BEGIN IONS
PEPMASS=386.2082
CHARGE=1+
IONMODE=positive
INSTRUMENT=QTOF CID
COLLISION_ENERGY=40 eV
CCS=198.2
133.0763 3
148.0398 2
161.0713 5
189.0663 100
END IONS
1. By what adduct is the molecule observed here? [M+H]+
2. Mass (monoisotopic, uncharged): 385.2002
3. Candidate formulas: C21H27N3O4 (+2.0 ppm), C24H26F3N (-2.1 ppm), C19H29F2N3OS (+2.6 ppm), C17H29FN5O2P (-8.7 ppm); 62 CHNOPSFCl formulas within 10 ppm
4. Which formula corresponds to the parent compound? C21H27N3O4
5. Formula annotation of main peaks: 189.0663 C10H9N2O2+, 161.0713 C9H9N2O+, 133.0763 C8H9N2+
6. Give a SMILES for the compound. Cc1ccc(-c2nn(C)cc2C(=O)N2CCC3CC(CC(=O)O)CCC3C2)o1
7. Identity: 2-{2-[1-methyl-3-(5-methylfuran-2-yl)-1H-pyrazole-4-carbonyl]-decahydroisoquinolin-6-yl}acetic acid
